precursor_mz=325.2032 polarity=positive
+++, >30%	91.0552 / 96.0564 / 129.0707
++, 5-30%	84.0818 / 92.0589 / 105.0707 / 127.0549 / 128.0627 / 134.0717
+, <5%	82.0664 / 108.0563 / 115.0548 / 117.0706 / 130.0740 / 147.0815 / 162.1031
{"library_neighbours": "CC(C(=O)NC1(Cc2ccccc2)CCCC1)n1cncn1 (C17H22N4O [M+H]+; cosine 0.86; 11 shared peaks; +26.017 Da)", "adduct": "[M+H]+", "candidate_formulas": "C16H25FN4O2 (-0.7 ppm), C19H24N4O (+2.8 ppm), C11H28N6O3S (+4.8 ppm), C13H29ClN4O3 (+9.6 ppm); 23 CHNOPSFCl formulas within 10 ppm", "formula": "C19H24N4O", "rdbe": "10", "groups": "amide; benzene ring; piperidine", "smiles": "O=C(CCCc1ccccc1)N1CCC(Nc2cccnn2)CC1", "instrument": "Bruker timsTOF Pro 2", "collision_energy": "60 eV", "ccs": "174.3"}
